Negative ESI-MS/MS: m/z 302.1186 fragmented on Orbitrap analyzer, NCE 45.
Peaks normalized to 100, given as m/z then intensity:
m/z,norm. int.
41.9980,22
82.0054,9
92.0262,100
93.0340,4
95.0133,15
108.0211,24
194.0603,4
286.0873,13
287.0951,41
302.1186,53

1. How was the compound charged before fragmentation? [M-H]-
2. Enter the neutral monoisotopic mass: 303.1259
3. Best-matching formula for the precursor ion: C20H16NO2-
4. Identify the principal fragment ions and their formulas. 287.0951 C19H13NO2-, 286.0873 C19H12NO2-, 194.0603 C13H8NO-, 92.0262 C6H4O-, 41.9980 CNO-
5. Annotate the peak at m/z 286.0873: C19H12NO2-
6. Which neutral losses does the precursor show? CH3 (a methyl radical) to 287.0951
7. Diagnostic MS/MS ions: 41.9980 = cyanate
8. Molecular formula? C20H17NO2
9. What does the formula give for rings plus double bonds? 13
10. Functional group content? amide, methoxy, benzene ring
11. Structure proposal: COc1cccc(C(=O)Nc2cccc(-c3ccccc3)c2)c1
